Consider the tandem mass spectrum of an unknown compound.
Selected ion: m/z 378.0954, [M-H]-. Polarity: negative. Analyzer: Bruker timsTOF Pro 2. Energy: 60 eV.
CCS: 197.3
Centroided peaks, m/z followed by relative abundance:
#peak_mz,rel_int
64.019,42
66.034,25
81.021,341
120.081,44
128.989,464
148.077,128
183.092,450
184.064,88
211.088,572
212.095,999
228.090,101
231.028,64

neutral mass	379.1024
fragments	212.095 C13H12N2O-, 211.088 C13H11N2O-, 183.092 C12H11N2-, 148.077 C9H10NO-, 128.989 C4H3NO2S-
formula	C17H21N3O3S2
smiles	CCc1cccc(NC(=O)c2cc(S(=O)(=O)N3CCSCC3)c[nH]2)c1
